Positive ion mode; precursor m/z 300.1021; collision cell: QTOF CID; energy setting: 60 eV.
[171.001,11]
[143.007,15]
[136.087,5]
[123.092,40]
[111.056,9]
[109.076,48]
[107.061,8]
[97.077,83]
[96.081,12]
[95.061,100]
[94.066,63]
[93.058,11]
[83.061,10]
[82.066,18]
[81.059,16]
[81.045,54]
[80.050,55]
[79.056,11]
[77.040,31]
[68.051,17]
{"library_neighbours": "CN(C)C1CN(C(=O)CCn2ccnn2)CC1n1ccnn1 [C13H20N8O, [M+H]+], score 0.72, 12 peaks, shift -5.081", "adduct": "[M+H]+", "formula": "C12H17N3O4S", "groups": "carboxylic acid, sulfonamide, pyrrolidine, pyrazole", "smiles": "Cc1cnn(C)c1S(=O)(=O)N1CC2(C)CC1(C(=O)O)C2", "name": "2-[(1,4-dimethyl-1H-pyrazol-5-yl)sulfonyl]-4-methyl-2-azabicyclo[2.1.1]hexane-1-carboxylic acid"}
